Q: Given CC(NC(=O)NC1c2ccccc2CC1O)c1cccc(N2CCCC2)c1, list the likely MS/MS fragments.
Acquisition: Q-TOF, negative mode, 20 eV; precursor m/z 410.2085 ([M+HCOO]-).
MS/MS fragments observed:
(130.066, 63) C9H8N-;(148.077, 12) C9H10NO-;(284.100, 6);(346.190, 100) C22H24N3O-;(364.202, 82) C22H26N3O2-
CCS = 216.5
